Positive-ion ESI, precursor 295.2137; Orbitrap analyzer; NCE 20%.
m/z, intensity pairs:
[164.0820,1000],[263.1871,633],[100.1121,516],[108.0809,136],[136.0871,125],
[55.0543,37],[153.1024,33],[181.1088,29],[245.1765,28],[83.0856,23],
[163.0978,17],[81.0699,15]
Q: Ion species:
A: [M+H]+
Q: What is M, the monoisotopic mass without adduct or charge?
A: 294.2056
Q: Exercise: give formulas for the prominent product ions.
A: 263.1871 C14H23N4O+, 164.0820 C8H10N3O+, 136.0871 C7H10N3+, 108.0809 C7H10N+, 100.1121 C6H14N+, 55.0543 C4H7+
Q: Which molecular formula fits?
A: C15H26N4O2
Q: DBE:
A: 5
Q: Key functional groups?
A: amide; methoxy
Q: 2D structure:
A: CCC(CC)(CNC(=O)C1(Cc2cn[nH]n2)CCC1)OC
Q: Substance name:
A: N-(2-ethyl-2-methoxybutyl)-1-[(1H-1,2,3-triazol-5-yl)methyl]cyclobutane-1-carboxamide
